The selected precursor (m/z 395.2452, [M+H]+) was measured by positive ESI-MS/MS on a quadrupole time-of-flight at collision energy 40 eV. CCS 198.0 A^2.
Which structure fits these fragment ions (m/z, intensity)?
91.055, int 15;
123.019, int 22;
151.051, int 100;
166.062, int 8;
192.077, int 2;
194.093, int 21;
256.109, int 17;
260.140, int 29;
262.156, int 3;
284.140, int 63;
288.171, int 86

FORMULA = C23H30N4O2
SMILES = O=C(c1cnn2c1OCCC2)N1CCN(Cc2ccccc2)C2(CCCCC2)C1
